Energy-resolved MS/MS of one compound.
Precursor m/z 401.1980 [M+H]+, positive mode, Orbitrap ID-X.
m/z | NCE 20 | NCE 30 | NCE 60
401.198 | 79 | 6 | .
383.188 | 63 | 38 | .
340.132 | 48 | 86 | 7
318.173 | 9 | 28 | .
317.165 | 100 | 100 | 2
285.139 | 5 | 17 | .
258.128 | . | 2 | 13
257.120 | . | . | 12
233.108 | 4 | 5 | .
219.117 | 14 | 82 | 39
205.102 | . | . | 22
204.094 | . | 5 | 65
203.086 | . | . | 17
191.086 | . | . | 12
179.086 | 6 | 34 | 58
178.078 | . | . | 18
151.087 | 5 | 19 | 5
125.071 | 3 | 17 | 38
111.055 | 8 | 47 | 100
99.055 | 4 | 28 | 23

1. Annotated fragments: 383.188 C24H23N4O+, 340.132 C23H18NO2+, 318.173 C21H22N2O+, 317.165 C21H21N2O+, 285.139 C20H17N2+, 258.128 C19H16N+, 257.120 C19H15N+, 219.117 C17H15+
2. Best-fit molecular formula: C24H24N4O2
3. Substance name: SHIN1
4. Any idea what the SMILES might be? Cc1[nH]nc2c1C(c1cc(CO)cc(-c3ccccc3)c1)(C(C)C)C(C#N)=C(N)O2
